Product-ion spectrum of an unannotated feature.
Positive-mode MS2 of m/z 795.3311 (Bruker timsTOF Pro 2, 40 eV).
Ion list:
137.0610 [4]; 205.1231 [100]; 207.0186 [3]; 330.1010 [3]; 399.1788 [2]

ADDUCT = [2M+H]+
FORMULA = C19H22F3N3O3
GROUPS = amide, methoxy, benzene ring, pyrazole, trifluoromethyl
SMILES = COc1ccc(CNC(=O)c2cnn(CC(F)(F)F)c2)cc1OC1CCCC1
NAME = N-{[3-(cyclopentyloxy)-4-methoxyphenyl]methyl}-1-(2,2,2-trifluoroethyl)-1H-pyrazole-4-carboxamide
